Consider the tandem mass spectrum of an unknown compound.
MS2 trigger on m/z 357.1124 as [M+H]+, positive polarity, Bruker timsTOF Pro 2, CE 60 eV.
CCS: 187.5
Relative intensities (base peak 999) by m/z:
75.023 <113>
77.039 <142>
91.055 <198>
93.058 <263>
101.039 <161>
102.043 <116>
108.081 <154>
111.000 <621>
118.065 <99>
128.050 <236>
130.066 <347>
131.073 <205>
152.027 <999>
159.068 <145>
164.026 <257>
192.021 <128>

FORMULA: C18H17ClN4O2
SMILES: CCc1ccc(O)c(NC(=O)c2nnn(-c3ccccc3Cl)c2C)c1
NAME: 1-(2-chlorophenyl)-N-(5-ethyl-2-hydroxyphenyl)-5-methyl-1H-1,2,3-triazole-4-carboxamide
